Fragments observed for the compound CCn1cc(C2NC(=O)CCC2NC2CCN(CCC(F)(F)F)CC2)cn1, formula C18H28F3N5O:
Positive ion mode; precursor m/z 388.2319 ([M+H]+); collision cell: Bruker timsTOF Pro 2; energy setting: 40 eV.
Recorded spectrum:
(180.100,999) [C8H13F3N+]
(178.084,973) [C8H11F3N+]
(152.069,250) [C6H9F3N+]
(126.053,55) [C4H7F3N+]
(124.037,53) [C4H5F3N+]
(192.113,45) [C10H14N3O+]
CCS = 188.9
